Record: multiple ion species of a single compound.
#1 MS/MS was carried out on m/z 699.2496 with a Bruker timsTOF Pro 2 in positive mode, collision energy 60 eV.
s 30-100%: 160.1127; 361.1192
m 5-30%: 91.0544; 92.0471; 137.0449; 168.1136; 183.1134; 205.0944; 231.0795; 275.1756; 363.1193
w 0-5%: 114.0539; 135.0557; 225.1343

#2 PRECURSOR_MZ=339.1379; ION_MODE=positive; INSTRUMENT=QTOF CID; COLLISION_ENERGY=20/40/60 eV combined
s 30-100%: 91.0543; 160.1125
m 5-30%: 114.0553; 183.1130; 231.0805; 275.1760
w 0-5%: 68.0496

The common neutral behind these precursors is 338.1302 from 699.2496 as [2M+Na]+; 338.1306 from 339.1379 as [M+H]+.
{"formula": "C16H22N2O4S", "fragments": "from the [2M+Na]+ precursor, 361.1192 C16H22N2NaO4S+; 231.0795 C9H15N2O3S+; 205.0944 C9H14N2NaO2+; 92.0471 C4H7NNa+; 91.0544 C7H7+", "smiles": "O=C(C1CCCN1S(=O)(=O)Cc1ccccc1)N1CCOCC1"}
